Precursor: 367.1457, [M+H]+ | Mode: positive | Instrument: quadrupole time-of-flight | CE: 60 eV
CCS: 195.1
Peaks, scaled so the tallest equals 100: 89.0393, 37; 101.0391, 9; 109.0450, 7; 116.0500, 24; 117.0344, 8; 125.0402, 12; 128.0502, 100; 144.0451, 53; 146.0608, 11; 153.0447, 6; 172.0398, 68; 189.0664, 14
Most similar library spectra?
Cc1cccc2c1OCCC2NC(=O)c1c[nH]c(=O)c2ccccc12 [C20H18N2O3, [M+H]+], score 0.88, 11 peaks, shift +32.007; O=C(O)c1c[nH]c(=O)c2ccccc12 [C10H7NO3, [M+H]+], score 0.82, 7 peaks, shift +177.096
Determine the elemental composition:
C21H19FN2O3
Which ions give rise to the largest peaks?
189.0664 C10H9N2O2+, 172.0398 C10H6NO2+, 125.0402 C7H6FO+, 116.0500 C8H6N+, 101.0391 C8H5+
Double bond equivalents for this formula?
13
Canonical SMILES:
CC1(C)CC(NC(=O)c2c[nH]c(=O)c3ccccc23)c2ccc(F)cc2O1
